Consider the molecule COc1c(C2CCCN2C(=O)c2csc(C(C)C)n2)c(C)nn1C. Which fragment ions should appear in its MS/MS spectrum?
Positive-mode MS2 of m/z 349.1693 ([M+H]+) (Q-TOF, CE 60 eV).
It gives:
```text
154.033=999
83.991=242
126.038=223
149.072=118
84.975=33
163.087=23
172.043=22
136.023=22
82.066=20
```
Ion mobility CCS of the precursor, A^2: 185.5
